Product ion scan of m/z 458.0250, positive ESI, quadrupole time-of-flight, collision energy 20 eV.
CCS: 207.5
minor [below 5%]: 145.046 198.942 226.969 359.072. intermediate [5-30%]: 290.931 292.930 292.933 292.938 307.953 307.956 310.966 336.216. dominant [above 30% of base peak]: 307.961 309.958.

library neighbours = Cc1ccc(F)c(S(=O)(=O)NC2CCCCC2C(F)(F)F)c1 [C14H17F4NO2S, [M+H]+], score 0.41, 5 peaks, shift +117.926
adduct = [M+H]+
formula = C16H19BrF3NO4S
fragments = 307.961 C9H11BrNO4S+
smiles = CCOC(=O)c1ccc(S(=O)(=O)NC2CCCC(C(F)(F)F)C2)c(Br)c1
